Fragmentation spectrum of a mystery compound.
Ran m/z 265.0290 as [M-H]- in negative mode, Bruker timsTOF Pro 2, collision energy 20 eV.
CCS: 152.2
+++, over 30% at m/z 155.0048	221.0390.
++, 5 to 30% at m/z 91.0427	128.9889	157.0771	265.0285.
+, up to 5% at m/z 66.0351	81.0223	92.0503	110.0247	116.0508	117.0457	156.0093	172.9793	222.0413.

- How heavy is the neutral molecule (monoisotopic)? 266.0361
- For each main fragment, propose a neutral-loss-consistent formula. 221.0390 C10H9N2O2S-; 155.0048 C6H5NO2S-; 128.9889 C4H3NO2S-
- What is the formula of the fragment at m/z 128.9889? C4H3NO2S-
- Formula: C11H10N2O4S
- Annotated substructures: carboxylic acid, aniline nitrogen, sulfonamide, benzene ring
- Best-matching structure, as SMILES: O=C(O)c1cc(S(=O)(=O)Nc2ccccc2)c[nH]1
